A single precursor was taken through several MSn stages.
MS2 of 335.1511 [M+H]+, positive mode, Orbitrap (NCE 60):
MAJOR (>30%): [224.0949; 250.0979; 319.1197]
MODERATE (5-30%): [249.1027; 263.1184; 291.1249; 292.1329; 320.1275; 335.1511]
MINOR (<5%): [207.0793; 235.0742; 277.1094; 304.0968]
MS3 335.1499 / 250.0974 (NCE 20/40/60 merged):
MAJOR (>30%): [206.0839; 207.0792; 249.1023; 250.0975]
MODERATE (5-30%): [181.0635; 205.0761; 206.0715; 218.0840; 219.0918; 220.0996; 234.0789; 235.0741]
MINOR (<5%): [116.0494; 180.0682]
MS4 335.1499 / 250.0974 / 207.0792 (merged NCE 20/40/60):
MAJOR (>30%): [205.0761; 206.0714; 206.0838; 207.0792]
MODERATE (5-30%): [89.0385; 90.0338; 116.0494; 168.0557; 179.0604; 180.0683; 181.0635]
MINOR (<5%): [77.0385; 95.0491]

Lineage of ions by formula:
C19H19N4O2+, minus C4H7NO gives C15H12N3O+, minus C2H3O gives C13H9N3+
What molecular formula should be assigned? C19H18N4O2
So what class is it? Phenylbenzimidazoles
What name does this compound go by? pimobendan
What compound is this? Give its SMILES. COc1ccc(-c2nc3ccc(C4=NNC(=O)CC4C)cc3[nH]2)cc1
